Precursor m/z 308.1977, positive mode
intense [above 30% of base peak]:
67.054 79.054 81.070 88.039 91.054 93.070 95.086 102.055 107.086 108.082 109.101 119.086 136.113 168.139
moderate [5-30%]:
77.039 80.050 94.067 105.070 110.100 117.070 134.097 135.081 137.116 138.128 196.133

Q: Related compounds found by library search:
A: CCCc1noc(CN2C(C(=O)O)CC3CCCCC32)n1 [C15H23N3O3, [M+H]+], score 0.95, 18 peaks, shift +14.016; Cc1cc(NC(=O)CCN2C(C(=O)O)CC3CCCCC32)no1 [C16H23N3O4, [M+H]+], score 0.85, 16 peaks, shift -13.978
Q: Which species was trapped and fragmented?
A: [M+H]+
Q: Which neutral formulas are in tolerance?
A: C16H25N3O3 (+2.7 ppm), C10H26N7O2P (+6.1 ppm), C11H23F2N7O (-9.1 ppm); 14 CHNOPSFCl formulas within 10 ppm
Q: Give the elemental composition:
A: C16H25N3O3
Q: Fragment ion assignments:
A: 136.113 C9H14N+, 102.055 C4H8NO2+, 79.054 C6H7+
Q: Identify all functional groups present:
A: ester, methoxy, tertiary amine, pyrrolidine
Q: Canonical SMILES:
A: CCCc1noc(CN2C(C(=O)OC)CC3CCCCC32)n1
Q: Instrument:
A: Bruker timsTOF Pro 2
Q: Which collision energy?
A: 60 eV
Q: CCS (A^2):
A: 173.3
